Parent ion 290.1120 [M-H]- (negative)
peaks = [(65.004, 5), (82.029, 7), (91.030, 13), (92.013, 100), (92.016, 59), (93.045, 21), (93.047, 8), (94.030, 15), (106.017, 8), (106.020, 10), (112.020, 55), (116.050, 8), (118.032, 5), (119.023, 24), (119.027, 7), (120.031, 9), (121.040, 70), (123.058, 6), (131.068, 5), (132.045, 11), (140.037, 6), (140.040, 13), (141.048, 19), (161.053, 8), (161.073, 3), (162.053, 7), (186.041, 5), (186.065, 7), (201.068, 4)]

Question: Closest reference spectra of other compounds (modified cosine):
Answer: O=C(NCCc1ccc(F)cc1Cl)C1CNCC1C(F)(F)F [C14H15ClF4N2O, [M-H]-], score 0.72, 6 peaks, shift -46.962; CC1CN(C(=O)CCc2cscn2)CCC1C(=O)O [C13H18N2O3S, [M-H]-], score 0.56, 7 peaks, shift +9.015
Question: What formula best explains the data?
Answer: C12H16F3N3O2
Question: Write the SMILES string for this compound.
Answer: Cc1noc(C)c1CNC(=O)C1CNCC1C(F)(F)F
Question: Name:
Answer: (3S,4S)-N-[(3,5-dimethyl-1,2-oxazol-4-yl)methyl]-4-(trifluoromethyl)pyrrolidine-3-carboxamide
Question: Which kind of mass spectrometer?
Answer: Bruker timsTOF Pro 2
Question: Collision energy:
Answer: 40 eV
Question: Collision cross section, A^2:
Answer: 160.9
